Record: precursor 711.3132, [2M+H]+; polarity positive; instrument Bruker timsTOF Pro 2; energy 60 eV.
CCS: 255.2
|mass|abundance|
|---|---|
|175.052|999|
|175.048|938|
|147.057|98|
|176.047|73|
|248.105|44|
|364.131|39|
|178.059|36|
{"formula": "C19H21N3O4", "smiles": "c1(C(=O)NCC(O)COc2cccc(C)c2)ccc2c(c1)[nH]c(=O)n2C"}
